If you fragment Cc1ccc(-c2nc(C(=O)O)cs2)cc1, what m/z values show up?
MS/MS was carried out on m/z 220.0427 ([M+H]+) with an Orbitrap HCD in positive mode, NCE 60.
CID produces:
mass	abundance	ion
56.9791	100
91.0538	18	C7H7+
103.0538	13
117.0570	13
130.0648	53
147.0260	12
159.0134	21	C9H5NS+
174.0369	25	C10H8NS+
